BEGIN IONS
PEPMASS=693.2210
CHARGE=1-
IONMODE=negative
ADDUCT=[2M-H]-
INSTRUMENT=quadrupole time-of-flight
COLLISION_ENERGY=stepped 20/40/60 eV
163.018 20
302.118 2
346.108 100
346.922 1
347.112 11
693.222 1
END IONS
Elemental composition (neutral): C16H17F4NO3
Substructures: carboxylic acid; amide; benzene ring; trifluoromethyl; aryl fluoride
Top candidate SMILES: O=C(O)CC1CCCN(C(=O)c2ccc(F)cc2C(F)(F)F)CC1
